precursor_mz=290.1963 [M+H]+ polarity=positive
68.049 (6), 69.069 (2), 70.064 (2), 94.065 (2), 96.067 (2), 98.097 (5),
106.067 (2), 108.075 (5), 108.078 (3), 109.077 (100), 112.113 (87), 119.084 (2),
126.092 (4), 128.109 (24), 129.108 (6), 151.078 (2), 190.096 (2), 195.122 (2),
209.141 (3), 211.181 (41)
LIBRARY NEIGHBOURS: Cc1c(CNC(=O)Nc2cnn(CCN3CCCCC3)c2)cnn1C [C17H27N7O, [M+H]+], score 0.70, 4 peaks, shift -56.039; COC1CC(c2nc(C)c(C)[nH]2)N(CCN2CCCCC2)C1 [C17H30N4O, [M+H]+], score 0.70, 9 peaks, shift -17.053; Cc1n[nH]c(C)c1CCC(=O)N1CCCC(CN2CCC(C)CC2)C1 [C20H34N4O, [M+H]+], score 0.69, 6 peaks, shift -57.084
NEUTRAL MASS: 289.1903
CANDIDATE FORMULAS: C10H23F4N5 (+0.2 ppm), C15H23N5O (-4.3 ppm), C15H28FNOS (+5.0 ppm), C12H24FN5O2 (-8.2 ppm), C10H23N7O3 (+9.6 ppm); 9 CHNOPSFCl formulas within 10 ppm
FORMULA: C15H23N5O
SMILES: Cc1nn(C)cc1CNC1CCCOC1c1cnn(C)c1
INSTRUMENT: Bruker timsTOF Pro 2
COLLISION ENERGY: stepped 20/40/60 eV
CCS: 171.9
